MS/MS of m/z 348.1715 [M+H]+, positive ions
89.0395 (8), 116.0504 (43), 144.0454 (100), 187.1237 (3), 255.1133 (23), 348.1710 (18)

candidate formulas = C21H21N3O2 (+2.4 ppm), C18H25ClF3N (+4.2 ppm), C14H18FN9O (+6.9 ppm), C13H28F2NO5P (-8.9 ppm); 52 CHNOPSFCl formulas within 10 ppm
formula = C21H21N3O2
fragments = 255.1133 C15H15N2O2+; 144.0454 C9H6NO+; 116.0504 C8H6N+
smiles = C1CCC(C(=O)Nc2ccccc2)CN1C(=O)c1cc2ccccn2c1
instrument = Bruker timsTOF Pro 2
collision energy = stepped 20/40/60 eV
ccs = 187.8
